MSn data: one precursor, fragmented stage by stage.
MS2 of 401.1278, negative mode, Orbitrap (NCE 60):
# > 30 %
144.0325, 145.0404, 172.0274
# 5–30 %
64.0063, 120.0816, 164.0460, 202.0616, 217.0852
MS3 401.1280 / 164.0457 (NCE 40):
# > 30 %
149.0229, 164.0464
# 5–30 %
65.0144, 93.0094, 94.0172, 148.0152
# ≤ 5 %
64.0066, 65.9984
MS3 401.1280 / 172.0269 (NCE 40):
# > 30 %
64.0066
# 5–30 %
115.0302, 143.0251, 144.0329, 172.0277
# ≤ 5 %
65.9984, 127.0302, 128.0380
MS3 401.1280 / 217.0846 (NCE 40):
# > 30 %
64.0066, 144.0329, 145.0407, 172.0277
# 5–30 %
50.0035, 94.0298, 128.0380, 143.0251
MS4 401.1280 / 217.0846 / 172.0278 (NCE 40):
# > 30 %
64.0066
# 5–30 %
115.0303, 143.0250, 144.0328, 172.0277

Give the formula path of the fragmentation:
C19H21N4O4S-, minus C8H10NO2S gives C11H11N3O2-, minus C2H7N gives C9H4N2O2-
1. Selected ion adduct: [M-H]-
2. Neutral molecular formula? C19H22N4O4S
3. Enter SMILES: CCN(c1ccccc1)S(=O)(=O)c1cc(-c2[nH]ncc2C(=O)N(C)C)oc1C
4. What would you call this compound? 5-{4-[ETHYL(PHENYL)SULFAMOYL]-5-METHYLFURAN-2-YL}-N,N-DIMETHYL-1H-PYRAZOLE-4-CARBOXAMIDE
